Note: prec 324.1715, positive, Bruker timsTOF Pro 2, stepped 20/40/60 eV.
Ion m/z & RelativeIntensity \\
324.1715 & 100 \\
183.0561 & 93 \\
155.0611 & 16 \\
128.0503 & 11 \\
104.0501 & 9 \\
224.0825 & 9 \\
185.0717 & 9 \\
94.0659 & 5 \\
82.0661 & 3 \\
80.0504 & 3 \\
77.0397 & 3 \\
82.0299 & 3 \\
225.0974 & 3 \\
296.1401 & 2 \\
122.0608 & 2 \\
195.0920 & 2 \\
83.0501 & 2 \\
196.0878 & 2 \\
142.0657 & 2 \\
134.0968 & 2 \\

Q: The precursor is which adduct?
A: [M+H]+
Q: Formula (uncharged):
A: C19H21N3O2
Q: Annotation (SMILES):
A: O=C(c1cnc(-c2ccccc2)nc1)N(CC1CCOC1)C1CC1
